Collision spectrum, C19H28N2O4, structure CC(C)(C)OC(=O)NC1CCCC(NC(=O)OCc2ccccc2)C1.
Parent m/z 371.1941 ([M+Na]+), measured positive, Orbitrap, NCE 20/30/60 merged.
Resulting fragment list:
strong (>30%): 202.1087 315.1315 [C15H20N2NaO4+] 371.1937 [C19H28N2NaO4+]
medium (5-30%): 70.0649 [C4H8N+] 271.1416 [C14H20N2NaO2+] 324.1564
weak (<5%): 95.0601 133.0759 [C8H9N2+]
